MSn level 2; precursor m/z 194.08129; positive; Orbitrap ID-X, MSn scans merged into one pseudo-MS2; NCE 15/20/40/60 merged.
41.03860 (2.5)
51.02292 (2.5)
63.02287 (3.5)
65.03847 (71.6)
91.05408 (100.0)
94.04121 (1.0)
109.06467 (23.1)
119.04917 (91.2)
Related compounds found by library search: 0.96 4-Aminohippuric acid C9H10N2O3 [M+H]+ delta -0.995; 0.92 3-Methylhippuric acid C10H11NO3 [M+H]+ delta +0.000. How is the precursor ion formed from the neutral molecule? [M+H]+. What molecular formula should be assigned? C10H11NO3. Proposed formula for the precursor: C10H12NO3+. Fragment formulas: 119.04917 C8H7O+; 91.05408 C7H7+. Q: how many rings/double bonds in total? 6. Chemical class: Carboxylic acids and derivatives. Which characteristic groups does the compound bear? carboxylic acid, amide, benzene ring. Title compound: 4-Methylhippuric acid. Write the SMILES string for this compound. Cc1ccc(C(=O)NCC(=O)O)cc1.
